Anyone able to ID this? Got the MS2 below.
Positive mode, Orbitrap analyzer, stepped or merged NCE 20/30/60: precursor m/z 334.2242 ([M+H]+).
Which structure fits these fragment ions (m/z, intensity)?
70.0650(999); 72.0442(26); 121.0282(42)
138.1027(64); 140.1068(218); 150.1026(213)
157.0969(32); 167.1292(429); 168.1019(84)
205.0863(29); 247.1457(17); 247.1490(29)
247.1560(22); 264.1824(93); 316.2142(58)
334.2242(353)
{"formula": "C17H27N5O2", "smiles": "CCCC(=O)N1CCCC1C(=O)NCc1nnc2n1CCCCC2"}
